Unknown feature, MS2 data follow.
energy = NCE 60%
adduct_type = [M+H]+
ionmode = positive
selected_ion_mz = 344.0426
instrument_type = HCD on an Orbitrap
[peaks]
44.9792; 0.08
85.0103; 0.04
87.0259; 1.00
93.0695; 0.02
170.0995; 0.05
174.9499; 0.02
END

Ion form [M+H]+; neutral M computed as 344.0426 - 1.0073 = 343.0353.
Allowing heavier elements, C13H18BrN3OS fits at -0.2 ppm (RDBE 6).
Formulas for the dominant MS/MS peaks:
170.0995 C9H16NS+, loss of C4H3BrN2O
87.0259 C4H7S+, loss of C9H12BrN3O
85.0103 C4H5S+, loss of C9H14BrN3O
44.9792 CHS+, loss of C12H18BrN3O
Structure: Brc1cnc(OC2CCN(C3CCSC3)CC2)nc1 (C13H18BrN3OS).
